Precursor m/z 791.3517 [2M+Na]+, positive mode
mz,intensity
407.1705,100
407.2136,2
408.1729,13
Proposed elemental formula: C20H24N4O4. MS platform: Bruker timsTOF Pro 2. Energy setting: stepped 20/40/60 eV. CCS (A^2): 268.8.
